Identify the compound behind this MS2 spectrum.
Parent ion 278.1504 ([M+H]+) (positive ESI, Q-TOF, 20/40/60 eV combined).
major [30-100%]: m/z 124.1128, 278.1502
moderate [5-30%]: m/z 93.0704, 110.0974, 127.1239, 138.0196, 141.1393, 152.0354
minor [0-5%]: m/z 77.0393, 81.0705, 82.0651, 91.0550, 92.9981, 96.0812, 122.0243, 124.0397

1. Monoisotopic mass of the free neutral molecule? 277.1426
2. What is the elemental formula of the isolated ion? C14H20N3O3+
3. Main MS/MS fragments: 152.0354 C7H6NO3+; 138.0196 C6H4NO3+; 110.0974 C7H12N+
4. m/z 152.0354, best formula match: C7H6NO3+
5. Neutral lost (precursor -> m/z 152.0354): C7H14N2
6. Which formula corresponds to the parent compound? C14H19N3O3
7. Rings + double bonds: 7
8. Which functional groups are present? amide, methoxy, secondary amine, pyridine, pyrrolidine
9. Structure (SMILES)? COc1cc(=O)[nH]cc1C(=O)NC12CCCC1CNC2
10. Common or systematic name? rac-N-[(3aR,6aS)-octahydrocyclopenta[c]pyrrol-3a-yl]-4-methoxy-6-oxo-1,6-dihydropyridine-3-carboxamide
